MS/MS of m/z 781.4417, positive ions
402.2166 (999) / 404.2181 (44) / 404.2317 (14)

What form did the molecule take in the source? [2M+Na]+
What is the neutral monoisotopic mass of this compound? 379.2260
Which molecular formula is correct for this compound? C23H29N3O2
MS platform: Bruker timsTOF Pro 2
Which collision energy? 60 eV
Collision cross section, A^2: 277.5
